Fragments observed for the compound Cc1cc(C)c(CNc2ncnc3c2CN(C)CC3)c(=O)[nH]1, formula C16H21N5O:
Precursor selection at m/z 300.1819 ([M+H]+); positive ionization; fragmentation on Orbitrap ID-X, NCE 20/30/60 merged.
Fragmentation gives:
mass  intensity
80.0491  25
93.0569  89
95.0600  170
108.0804  257
122.0710  999
136.0755  963
165.1134  825
257.1397  454
300.1818  571
